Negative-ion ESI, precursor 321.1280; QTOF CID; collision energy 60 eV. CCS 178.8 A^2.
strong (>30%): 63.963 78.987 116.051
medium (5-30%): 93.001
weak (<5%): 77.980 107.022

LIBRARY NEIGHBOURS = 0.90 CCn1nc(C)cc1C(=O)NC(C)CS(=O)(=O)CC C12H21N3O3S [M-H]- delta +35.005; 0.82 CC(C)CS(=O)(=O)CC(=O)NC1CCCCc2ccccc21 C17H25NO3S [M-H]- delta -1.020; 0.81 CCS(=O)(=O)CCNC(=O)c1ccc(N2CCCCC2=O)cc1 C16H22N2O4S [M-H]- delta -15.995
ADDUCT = [M-H]-
NEUTRAL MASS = 322.1351
FORMULA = C16H22N2O3S
SMILES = CCS(=O)(=O)CC(C)NC(=O)CCn1ccc2ccccc21
NAME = N-[1-(ethanesulfonyl)propan-2-yl]-3-(1H-indol-1-yl)propanamide
